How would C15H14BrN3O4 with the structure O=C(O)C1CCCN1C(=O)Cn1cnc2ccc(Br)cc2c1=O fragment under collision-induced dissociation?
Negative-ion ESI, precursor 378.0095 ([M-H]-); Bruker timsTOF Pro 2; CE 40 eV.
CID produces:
78.918 / 15
114.055 / 10
179.945 / 6
222.951 / 100
236.967 / 6
287.978 / 16
289.994 / 3
303.972 / 7
316.009 / 3
334.018 / 5
Collision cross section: 256.6
